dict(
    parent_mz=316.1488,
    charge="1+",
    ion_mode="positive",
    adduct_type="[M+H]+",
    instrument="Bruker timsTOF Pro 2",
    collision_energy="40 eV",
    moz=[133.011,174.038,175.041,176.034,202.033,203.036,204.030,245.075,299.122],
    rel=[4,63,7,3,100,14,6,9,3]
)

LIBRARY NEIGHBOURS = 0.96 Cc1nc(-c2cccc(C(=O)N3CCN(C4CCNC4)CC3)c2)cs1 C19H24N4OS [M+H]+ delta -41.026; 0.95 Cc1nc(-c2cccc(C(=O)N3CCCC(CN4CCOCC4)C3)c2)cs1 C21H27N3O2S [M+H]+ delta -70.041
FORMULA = C17H21N3OS
FRAGMENTS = 299.122 C17H19N2OS+; 245.075 C13H13N2OS+; 202.033 C11H8NOS+; 174.038 C10H8NS+
SMILES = Cc1nc(-c2ccc(C(=O)N3CCNC(C)(C)C3)cc2)cs1
